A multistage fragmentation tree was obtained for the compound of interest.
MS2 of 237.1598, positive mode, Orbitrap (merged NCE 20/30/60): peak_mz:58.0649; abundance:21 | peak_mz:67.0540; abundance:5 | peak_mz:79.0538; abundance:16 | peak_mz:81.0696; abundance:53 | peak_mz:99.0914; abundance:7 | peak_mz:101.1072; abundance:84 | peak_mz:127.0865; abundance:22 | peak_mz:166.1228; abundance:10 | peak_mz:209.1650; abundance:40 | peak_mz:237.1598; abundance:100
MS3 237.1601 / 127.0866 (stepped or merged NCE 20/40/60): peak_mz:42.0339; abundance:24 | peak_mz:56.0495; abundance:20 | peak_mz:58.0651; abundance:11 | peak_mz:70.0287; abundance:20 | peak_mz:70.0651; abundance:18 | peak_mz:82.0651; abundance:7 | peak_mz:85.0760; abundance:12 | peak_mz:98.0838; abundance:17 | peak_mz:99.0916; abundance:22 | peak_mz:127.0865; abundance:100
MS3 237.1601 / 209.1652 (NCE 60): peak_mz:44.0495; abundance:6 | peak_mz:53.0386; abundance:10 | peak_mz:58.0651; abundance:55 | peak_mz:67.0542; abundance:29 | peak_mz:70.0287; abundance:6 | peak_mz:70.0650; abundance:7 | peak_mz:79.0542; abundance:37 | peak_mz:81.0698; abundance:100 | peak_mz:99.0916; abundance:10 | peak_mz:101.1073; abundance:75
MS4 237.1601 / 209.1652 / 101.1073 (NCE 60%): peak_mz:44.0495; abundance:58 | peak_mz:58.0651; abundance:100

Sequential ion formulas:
C13H21N2O2+, minus C7H10O gives C6H11N2O+
C13H21N2O2+, minus CO gives C12H21N2O+, minus C7H8O gives C5H13N2+
PRECURSOR_TYPE: [M+H-H2O]+
Formula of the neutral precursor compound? C13H22N2O3
Deduced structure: CN1CCN(C(=O)CC2(C(=O)O)CCCC2)CC1
